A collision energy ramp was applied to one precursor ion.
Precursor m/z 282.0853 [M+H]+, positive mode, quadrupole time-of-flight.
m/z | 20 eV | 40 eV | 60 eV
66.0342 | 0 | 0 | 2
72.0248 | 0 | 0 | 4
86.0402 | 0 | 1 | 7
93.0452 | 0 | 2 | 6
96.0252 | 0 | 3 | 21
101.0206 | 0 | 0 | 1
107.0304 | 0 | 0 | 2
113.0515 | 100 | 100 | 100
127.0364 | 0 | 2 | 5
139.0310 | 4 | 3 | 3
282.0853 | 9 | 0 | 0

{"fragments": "113.0515 C5H6FN2+", "formula": "C13H10F3N3O", "name": "3-[(2,5-difluorophenyl)methyl]-1-(3-fluoropyridin-4-yl)urea", "smiles": "c1cc(NC(=O)NCc2cc(F)ccc2F)c(F)cn1"}
